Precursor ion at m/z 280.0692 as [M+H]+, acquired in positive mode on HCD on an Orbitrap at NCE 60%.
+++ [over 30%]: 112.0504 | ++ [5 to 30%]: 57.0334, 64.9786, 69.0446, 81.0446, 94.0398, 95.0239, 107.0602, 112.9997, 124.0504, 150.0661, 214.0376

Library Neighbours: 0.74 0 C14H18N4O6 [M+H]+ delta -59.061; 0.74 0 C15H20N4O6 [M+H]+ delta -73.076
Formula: C8H14N3O6P
Fragments: 112.0504 C4H6N3O+; 95.0239 C4H3N2O+; 81.0446 C4H5N2+
Groups: alcohol; pyrimidine
Smiles: Nc1ccn(CC(CO)OCP(=O)(O)O)c(=O)n1
Name: Cidofovir
